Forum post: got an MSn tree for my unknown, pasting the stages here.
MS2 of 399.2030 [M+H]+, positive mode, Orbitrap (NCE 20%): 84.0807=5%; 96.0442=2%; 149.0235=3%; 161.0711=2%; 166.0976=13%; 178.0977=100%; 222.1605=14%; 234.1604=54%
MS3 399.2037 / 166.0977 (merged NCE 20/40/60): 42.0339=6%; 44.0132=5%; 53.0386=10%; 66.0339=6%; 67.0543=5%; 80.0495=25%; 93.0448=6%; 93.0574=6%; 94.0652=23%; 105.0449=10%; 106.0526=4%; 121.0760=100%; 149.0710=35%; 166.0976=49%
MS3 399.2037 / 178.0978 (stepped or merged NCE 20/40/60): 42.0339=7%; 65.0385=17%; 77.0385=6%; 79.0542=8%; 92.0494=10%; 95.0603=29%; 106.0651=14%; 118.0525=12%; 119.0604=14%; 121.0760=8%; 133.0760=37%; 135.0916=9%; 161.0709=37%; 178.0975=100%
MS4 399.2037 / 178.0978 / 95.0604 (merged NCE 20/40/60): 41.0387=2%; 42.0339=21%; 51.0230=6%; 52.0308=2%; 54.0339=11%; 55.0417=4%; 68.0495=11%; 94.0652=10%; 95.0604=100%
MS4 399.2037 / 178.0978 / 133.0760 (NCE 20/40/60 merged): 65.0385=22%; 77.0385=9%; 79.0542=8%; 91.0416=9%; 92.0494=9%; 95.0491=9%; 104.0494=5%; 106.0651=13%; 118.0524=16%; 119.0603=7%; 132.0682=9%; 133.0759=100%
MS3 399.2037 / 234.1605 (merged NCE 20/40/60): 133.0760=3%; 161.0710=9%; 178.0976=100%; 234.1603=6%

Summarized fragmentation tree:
C21H27N4O4+, minus C13H15NO3 gives C8H12N3O+
C21H27N4O4+, minus C12H15NO3 gives C9H12N3O+, minus C4H5NO gives C5H7N2+
C21H27N4O4+, minus C12H15NO3 gives C9H12N3O+, minus CH3NO gives C8H9N2+
C21H27N4O4+, minus C8H7NO3 gives C13H20N3O+
Q: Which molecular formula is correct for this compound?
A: C21H26N4O4
Q: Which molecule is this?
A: rac-3-({[(2R,3S)-1-tert-butyl-2-(1-methyl-1H-pyrazol-4-yl)-5-oxopyrrolidin-3-yl]methyl}carbamoyl)benzoic acid
Q: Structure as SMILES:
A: Cn1cc(C2C(CNC(=O)c3cccc(C(=O)O)c3)CC(=O)N2C(C)(C)C)cn1
